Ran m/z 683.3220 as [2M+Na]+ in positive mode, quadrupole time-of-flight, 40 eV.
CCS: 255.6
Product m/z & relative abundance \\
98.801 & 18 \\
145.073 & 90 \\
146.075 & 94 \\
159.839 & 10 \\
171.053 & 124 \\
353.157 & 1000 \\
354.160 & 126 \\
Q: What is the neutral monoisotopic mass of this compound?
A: 330.1667
Q: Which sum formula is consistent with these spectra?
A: C15H21F3N4O
Q: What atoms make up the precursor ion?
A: C30H42F6N8NaO2+
Q: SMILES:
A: Cc1cccnc1CNC(=O)NC1CCN(CC(F)(F)F)CC1
